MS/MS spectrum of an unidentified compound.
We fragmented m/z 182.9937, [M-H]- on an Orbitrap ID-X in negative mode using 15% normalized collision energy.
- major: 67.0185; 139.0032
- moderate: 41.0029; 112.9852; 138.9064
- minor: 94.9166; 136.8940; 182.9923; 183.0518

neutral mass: 184.0008
formula: C7H4O6
rdbe: 6
class: Organoheterocyclic compounds > Pyrans > Pyranones and derivatives
smiles: OC(=O)c1cc(=O)cc(C(=O)O)o1
name: Chelidonic acid
reported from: Chelidonium majus
